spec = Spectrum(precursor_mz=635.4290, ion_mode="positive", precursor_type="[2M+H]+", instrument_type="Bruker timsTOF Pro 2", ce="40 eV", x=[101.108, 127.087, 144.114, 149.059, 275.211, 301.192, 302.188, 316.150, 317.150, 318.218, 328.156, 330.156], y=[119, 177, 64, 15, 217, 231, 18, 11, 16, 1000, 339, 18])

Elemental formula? C18H27N3O2
Annotated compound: 4-[2-(4-butylphenyl)acetyl]-1,4-diazepane-1-carboxamide
Structural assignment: CCCCc1ccc(CC(=O)N2CCCN(C(N)=O)CC2)cc1
